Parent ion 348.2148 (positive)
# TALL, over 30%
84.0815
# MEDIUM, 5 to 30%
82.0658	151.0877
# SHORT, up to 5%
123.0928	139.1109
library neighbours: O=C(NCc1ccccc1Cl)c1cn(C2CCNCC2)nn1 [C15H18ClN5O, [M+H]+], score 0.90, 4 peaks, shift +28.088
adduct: [M+H]+
formula: C16H25N7O2
diagnostic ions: 84.0815 = tetrahydropyridinium (piperidine type)
groups: amide; secondary amine; piperidine
smiles: CC(NC(=O)c1cn(C2CCNCC2)nn1)c1nc(C(C)(C)C)no1
instrument: Bruker timsTOF Pro 2
collision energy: 40 eV
ccs: 205.9
